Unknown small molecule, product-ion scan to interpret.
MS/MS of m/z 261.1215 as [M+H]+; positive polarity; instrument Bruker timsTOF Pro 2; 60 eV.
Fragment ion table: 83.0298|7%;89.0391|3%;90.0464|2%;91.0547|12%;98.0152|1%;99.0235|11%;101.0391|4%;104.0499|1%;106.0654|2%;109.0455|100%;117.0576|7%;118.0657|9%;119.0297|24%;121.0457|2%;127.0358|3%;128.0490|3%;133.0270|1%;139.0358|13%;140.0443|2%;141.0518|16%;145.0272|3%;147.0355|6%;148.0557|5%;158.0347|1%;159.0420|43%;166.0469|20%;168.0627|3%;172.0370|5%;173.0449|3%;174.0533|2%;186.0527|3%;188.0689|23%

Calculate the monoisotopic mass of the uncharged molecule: 260.1136
Elemental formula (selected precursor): C12H16F3N2O+
What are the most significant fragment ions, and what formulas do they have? 188.0689 C9H9F3N+; 159.0420 C8H6F3+; 119.0297 C8H4F+
Neutral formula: C12H15F3N2O
Groups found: amide, aniline nitrogen, benzene ring, trifluoromethyl
Structure, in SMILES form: CCNC(=O)CNc1cccc(C(F)(F)F)c1C
